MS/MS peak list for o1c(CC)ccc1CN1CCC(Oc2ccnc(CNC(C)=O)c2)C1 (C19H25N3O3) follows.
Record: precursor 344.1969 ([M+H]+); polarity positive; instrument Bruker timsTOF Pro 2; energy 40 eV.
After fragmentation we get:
70.0660 (2), 94.0419 (2), 108.0451 (2), 109.0654 (100), 125.0718 (9), 149.0717 (4), 167.0823 (7), 178.1236 (4)
CCS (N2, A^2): 183.1
